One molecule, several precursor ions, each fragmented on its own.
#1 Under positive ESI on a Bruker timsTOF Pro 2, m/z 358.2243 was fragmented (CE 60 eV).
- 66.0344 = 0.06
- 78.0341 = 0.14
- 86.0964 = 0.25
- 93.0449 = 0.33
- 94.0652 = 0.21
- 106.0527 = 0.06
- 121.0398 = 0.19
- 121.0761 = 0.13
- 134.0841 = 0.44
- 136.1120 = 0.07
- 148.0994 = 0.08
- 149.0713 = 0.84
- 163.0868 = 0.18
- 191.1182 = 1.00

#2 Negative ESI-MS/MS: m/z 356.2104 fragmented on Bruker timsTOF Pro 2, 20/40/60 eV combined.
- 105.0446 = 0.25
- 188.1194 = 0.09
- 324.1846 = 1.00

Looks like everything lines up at 357.2170 from 358.2243 as [M+H]+, 357.2177 from 356.2104 as [M-H]- neutral.
Formula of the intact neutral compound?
C19H27N5O2
Which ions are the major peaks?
from the [M+H]+ precursor, 191.1182 C11H15N2O+, 149.0713 C8H9N2O+, 134.0841 C8H10N2+, 93.0449 C5H5N2+, 86.0964 C5H12N+
Substance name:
N-ethyl-5-[(4R)-2-(1H-imidazol-2-yl)-4-methoxypyrrolidine-1-carbonyl]-N-propylpyridin-2-amine
Predicted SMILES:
CCCN(CC)c1ccc(C(=O)N2CC(OC)CC2c2ncc[nH]2)cn1
